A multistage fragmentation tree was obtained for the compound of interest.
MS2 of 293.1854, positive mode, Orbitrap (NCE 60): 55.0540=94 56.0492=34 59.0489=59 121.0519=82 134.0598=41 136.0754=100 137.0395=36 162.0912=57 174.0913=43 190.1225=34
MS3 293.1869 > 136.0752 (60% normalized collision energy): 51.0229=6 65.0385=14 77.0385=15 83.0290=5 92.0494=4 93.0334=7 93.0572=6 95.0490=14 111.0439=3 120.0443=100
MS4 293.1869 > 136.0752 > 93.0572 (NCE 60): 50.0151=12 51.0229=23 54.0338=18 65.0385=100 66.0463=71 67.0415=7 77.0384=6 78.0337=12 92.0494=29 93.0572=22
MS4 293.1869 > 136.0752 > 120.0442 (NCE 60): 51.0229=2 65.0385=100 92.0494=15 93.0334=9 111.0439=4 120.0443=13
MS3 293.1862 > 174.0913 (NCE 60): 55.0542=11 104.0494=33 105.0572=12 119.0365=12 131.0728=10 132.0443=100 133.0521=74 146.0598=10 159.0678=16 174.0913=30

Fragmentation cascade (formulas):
C16H25N2O3+ -(C8H15NO2)-> C8H10NO+ -(C2H3O)-> C6H7N+
C16H25N2O3+ -(C8H15NO2)-> C8H10NO+ -(CH4)-> C7H6NO+
C16H25N2O3+ -(C5H13NO2)-> C11H12NO+
ADDUCT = [M+H]+
FORMULA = C16H24N2O3
SMILES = N(C(=O)C(C)OC)C1CCN(c2ccccc2OC)CC1
